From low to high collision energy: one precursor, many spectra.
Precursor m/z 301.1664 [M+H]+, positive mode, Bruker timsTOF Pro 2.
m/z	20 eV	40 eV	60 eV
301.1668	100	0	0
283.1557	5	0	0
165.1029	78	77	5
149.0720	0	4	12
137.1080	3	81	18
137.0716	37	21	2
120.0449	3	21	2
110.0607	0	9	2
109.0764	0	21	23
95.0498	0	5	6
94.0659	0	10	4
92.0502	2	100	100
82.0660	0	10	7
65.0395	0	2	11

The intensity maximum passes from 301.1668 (C16H21N4O2+) at low energy to 92.0502 (C6H6N+) at high energy.
Fragment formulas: 165.1029 C9H13N2O+; 149.0720 C8H9N2O+; 137.1080 C8H13N2+; 137.0716 C7H9N2O+; 120.0449 C7H6NO+; 109.0764 C6H9N2+; 94.0659 C6H8N+; 92.0502 C6H6N+. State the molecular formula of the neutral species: C16H20N4O2. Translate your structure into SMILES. CCc1n[nH]c(=O)c(CNC(=O)c2cccc(C)n2)c1CC. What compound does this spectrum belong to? N-[(5,6-diethyl-3-oxo-2,3-dihydropyridazin-4-yl)methyl]-6-methylpyridine-2-carboxamide.
